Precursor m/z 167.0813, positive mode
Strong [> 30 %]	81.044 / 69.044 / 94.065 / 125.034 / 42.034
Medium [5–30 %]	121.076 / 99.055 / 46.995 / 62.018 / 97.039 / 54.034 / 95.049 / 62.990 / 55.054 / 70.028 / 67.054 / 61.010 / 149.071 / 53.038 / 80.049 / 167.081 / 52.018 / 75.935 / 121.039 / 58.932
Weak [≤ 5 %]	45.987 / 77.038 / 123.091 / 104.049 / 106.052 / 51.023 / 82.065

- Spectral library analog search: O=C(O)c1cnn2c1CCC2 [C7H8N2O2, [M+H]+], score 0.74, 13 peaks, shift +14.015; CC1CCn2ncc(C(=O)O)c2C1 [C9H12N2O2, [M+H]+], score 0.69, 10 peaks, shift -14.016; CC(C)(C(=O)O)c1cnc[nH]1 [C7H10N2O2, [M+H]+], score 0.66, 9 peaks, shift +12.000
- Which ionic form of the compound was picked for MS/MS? [M+H]+
- Formula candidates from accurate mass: C8H10N2O2 (-1.2 ppm)
- Formula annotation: C8H10N2O2
- What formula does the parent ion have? C8H11N2O2+
- Enter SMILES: n1cc(C(=O)O)c2n1CCCC2
- MS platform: Orbitrap ID-X
- CE: 60% (normalized)
